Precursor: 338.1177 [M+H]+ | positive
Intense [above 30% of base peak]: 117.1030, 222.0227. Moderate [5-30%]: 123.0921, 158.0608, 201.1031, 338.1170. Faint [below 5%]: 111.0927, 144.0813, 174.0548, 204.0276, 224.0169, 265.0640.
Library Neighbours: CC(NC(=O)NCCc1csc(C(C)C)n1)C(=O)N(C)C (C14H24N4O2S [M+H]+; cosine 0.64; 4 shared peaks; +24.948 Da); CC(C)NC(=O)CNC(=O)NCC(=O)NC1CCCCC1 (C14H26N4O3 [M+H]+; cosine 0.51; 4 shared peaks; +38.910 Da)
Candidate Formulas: C8H16F5N7S (-1.1 ppm), C15H19N3O4S (+2.4 ppm), C14H24ClNO4S (-3.1 ppm), C10H20ClN7O2S (+4.9 ppm), C16H12FN7O (+5.0 ppm); 70 CHNOPSFCl formulas within 10 ppm
Formula: C15H19N3O4S
Rdbe: 8
Smiles: CC(NS(=O)(=O)Cc1cc(-c2ccccc2)no1)C(=O)N(C)C
Instrument: Bruker timsTOF Pro 2
Collision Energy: 20 eV
Ccs: 175.3
